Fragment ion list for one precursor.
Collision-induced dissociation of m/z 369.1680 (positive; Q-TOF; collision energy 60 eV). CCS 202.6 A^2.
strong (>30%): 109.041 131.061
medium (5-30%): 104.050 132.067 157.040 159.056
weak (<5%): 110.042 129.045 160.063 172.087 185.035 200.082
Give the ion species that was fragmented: [M+H]+. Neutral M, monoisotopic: 368.1597. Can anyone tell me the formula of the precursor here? C18H21N6O3+. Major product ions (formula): 200.082 C11H10N3O+; 157.040 C9H5N2O+; 131.061 C8H7N2+; 109.041 C5H5N2O+; 104.050 C7H6N+. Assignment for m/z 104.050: C7H6N+. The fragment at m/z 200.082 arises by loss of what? C7H11N3O2. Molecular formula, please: C18H20N6O3. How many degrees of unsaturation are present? 12. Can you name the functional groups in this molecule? carboxylic acid, amide, benzene ring, pyrazole. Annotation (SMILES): C(C)(C)(C)n1nc(C(=O)Nc2cccc(-n3cc(C(=O)O)nn3)c2)cc1C. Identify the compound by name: 1-[3-(1-tert-butyl-5-methyl-1H-pyrazole-3-amido)phenyl]-1H-1,2,3-triazole-4-carboxylic acid.
